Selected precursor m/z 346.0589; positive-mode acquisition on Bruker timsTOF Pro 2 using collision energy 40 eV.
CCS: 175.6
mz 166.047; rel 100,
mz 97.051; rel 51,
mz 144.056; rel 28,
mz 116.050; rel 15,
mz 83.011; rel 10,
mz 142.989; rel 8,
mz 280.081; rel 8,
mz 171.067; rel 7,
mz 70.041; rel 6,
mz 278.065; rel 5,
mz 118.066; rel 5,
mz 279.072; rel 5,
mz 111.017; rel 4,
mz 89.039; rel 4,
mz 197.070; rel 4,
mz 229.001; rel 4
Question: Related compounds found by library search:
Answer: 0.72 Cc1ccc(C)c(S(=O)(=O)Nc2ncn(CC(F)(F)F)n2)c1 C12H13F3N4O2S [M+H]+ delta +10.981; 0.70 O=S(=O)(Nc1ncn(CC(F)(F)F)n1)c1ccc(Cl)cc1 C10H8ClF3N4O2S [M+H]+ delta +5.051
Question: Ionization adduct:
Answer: [M+H]+
Question: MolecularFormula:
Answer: C12H10F3N5O2S
Question: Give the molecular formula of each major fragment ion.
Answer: 229.001 C4H4F3N4O2S+, 118.066 C8H8N+, 97.051 C3H5N4+, 83.011 C2H2F3+, 70.041 C2H4N3+
Question: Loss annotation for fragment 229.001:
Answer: C8H7N
Question: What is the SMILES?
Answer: Cc1ccc(C#N)cc1S(=O)(=O)Nc1ncn(CC(F)(F)F)n1
